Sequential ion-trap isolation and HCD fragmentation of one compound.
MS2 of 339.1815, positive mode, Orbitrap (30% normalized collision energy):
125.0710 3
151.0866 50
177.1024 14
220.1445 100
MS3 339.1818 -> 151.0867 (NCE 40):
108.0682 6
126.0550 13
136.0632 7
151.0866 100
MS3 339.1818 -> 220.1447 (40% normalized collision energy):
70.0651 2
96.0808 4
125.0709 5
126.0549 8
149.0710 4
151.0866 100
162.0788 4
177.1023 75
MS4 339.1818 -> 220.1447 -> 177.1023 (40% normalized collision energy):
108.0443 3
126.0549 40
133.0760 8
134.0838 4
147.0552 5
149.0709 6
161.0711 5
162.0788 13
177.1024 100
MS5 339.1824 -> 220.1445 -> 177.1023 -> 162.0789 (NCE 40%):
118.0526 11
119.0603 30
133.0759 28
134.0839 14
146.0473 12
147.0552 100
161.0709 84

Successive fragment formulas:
C19H23N4O2+ -(C11H12N2O)-> C8H11N2O+
C19H23N4O2+ -(C7H5NO)-> C12H18N3O+ -(C2H5N)-> C10H13N2O+ -(CH3)-> C9H10N2O+
Precursor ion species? [M+H]+. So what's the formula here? C19H22N4O2. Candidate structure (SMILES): N1(c2cc(OC)ccn2)CCN(C(C)c2nc3ccccc3o2)CC1.
